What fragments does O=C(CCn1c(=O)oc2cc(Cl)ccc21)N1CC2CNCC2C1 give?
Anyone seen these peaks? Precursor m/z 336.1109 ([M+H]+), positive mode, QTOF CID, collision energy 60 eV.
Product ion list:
111.000,100.0
113.108,89.3
182.001,64.0
138.011,60.4
102.035,30.3
111.093,29.4
170.000,18.1
96.081,11.3
